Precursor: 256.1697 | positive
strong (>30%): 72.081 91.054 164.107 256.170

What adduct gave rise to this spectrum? [M]+. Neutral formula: C17H22NO+. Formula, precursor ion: C17H22NO+. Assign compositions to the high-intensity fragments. 164.107 C10H14NO+; 91.054 C7H7+; 72.081 C4H10N+. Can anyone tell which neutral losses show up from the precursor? C7H8 (toluene) to 164.107. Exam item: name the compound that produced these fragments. Bephenium. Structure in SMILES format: C[N+](C)(CCOc1ccccc1)Cc1ccccc1. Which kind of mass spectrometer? Orbitrap ID-X. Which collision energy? NCE 20%.
